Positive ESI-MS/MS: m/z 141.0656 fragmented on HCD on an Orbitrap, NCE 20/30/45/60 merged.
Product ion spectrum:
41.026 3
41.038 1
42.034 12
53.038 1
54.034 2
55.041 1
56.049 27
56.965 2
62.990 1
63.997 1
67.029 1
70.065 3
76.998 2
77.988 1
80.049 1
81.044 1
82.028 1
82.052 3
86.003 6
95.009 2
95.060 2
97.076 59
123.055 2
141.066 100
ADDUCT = [M+H]+
FORMULA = C6H8N2O2
FRAGMENTS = 97.076 C5H9N2+
RDBE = 4
SMILES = Cc1n[nH]c(C)c1C(=O)O
